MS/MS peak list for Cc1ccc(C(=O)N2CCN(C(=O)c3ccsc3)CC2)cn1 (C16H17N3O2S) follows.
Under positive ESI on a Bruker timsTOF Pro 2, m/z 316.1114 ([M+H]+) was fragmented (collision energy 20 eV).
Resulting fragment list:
# tall [over 30%]
316.112,110.991,120.045
# medium [5 to 30%]
92.050
# short [up to 5%]
84.070
CCS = 175.9
